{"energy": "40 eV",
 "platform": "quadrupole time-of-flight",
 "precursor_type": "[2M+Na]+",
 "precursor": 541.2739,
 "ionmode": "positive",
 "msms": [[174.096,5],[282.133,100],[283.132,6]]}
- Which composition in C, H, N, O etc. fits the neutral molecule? C13H17N5O
